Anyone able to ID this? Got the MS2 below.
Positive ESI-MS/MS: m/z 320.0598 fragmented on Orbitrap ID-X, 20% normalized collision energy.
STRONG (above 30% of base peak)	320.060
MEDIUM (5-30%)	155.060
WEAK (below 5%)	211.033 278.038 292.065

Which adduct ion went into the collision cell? [M+H]+. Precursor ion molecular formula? C16H10N5OS+. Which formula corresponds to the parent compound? C16H9N5OS. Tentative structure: c1ccoc1-c1nn2c(-c3ccc4ccccc4n3)nnc2s1.
